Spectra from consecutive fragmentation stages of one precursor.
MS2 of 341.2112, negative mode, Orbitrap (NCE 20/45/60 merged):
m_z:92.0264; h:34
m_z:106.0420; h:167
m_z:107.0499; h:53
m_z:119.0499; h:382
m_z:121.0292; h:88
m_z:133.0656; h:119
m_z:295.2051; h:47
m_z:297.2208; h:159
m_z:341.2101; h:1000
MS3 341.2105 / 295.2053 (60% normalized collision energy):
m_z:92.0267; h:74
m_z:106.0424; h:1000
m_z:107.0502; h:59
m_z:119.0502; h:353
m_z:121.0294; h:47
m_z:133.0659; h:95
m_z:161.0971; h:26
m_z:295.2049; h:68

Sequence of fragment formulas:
C22H29O3-, minus CH2O2 gives C21H27O-
Adduct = [M-H]-
Formula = C22H30O3
Np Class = Polyketides > Aromatic polyketides
Smiles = C=CCC=CCC=CCCCCCCCc1cccc(O)c1C(=O)O
Name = 2-Hydroxy-6-pentadeca-8,11,14-trienylbenzoic acid
